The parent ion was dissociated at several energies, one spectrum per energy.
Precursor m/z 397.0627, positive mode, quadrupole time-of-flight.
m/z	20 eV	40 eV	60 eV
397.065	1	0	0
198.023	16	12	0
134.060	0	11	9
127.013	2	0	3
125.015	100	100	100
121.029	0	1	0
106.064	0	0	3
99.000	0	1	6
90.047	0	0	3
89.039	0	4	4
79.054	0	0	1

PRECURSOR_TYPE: [M+H]+
Based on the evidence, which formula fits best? C17H17ClN2O5S
Structural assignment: CNS(=O)(=O)c1ccc(C(=O)N(CC(=O)O)Cc2ccc(Cl)cc2)cc1
